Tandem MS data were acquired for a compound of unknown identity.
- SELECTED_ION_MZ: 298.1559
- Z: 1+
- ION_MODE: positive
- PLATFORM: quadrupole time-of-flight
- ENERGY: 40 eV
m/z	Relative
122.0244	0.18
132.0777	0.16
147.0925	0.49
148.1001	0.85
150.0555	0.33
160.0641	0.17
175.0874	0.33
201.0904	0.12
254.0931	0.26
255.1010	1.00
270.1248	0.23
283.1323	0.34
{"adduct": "[M+H]+", "formula": "C17H19N3O2", "smiles": "C1CCC1c1nc(C(=O)Nc2ccc3c(c2)N(C)CC3)co1"}
